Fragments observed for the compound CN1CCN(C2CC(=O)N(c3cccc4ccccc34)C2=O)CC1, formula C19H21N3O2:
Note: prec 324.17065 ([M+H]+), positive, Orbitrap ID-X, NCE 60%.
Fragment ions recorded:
abundant (30-100%): 58.06508 [C3H8N+], 101.10727 [C5H13N2+], 98.08381 [C5H10N2+], 70.06503 [C4H8N+], 182.06032 [C12H8NO+], 142.06525 [C10H8N+], 84.08070 [C5H10N+], 170.06030 [C11H8NO+].
